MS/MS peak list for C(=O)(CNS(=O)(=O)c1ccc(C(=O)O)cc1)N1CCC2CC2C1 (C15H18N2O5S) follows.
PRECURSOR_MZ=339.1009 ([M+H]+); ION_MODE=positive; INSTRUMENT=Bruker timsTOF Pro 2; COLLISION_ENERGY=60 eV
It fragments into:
121.0288:100 149.0358:28 94.0382:24 104.0228:16 79.0554:13 77.0386:8
Ion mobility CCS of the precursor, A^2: 181.1
